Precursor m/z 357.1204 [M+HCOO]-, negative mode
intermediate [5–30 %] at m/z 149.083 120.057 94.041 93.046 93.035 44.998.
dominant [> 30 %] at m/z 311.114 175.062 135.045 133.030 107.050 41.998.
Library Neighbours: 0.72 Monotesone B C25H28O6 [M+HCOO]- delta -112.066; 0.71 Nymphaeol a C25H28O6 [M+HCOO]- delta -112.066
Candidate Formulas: C16H16N4O3 (-0.1 ppm), C13H20ClF3N2O (+1.8 ppm), C12H20F3N2O2P (+2.4 ppm), C13H17FN4O4 (-3.8 ppm); 22 CHNOPSFCl formulas within 5 ppm
Formula: C16H16N4O3
Smiles: N(c1ccncn1)C1CN(C(=O)Cc2ccc3c(c2)OCO3)C1
Name: 2-(2H-1,3-benzodioxol-5-yl)-1-{3-[(pyrimidin-4-yl)amino]azetidin-1-yl}ethan-1-one
Instrument: Orbitrap ID-X, MSn scans merged into one pseudo-MS2
Collision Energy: stepped or merged NCE 15/20/40/60
